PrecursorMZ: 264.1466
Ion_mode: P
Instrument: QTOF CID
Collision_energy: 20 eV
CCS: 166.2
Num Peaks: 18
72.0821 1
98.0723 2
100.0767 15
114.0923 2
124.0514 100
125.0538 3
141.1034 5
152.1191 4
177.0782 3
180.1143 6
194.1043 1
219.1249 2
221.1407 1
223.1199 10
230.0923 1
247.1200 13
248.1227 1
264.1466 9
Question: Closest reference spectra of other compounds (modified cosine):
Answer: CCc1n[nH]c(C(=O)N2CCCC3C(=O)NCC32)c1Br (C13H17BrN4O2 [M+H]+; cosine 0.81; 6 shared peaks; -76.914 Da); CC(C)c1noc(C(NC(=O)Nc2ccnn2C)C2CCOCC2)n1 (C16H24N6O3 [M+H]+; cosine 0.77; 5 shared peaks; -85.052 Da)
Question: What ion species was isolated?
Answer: [M+H]+
Question: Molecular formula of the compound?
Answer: C12H17N5O2
Question: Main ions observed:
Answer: 247.1200 C12H15N4O2+; 141.1034 C7H13N2O+; 124.0514 C5H6N3O+
Question: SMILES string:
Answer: Cc1cc(NC(=O)Nc2c(C)noc2C(C)C)[nH]n1
